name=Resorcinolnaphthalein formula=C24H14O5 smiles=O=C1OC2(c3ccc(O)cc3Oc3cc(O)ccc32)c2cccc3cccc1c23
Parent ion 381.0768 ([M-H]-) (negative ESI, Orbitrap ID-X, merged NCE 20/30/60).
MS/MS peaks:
335.0697 155
336.0778 846
337.0856 999
381.0751 140
